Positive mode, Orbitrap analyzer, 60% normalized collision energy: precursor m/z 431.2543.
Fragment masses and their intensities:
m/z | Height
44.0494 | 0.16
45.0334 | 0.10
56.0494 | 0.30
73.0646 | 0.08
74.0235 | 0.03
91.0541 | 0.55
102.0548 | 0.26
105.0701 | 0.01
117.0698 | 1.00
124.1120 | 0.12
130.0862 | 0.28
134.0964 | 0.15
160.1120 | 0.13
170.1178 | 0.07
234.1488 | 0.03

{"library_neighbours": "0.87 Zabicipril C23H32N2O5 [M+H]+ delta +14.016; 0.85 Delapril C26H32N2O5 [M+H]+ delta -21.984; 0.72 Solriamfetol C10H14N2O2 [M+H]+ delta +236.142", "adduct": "[M+H]+", "neutral_mass": "430.2468", "candidate_formulas": "C24H34N2O5 (+0.6 ppm), C19H37F3N2O3S (-1.6 ppm), C20H41F2O3PS (-2.8 ppm); 43 CHNOPSFCl formulas within 5 ppm", "formula": "C24H34N2O5", "precursor_ion": "C24H35N2O5+", "diagnostic_ions": "91.0541 = benzyl/tropylium", "class": "Organic acids and derivatives > Carboxylic acids and derivatives > Amino acids, peptides, and analogues", "name": "trandolapril", "smiles": "CCOC(=O)C(CCc1ccccc1)NC(C)C(=O)N1C(C(=O)O)CC2CCCCC21"}
